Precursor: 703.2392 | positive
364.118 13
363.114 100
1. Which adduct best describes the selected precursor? [2M+Na]+
2. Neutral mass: 340.1245
3. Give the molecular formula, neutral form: C19H20N2O2S
4. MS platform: Bruker timsTOF Pro 2
5. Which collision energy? 20 eV
6. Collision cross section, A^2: 261.8
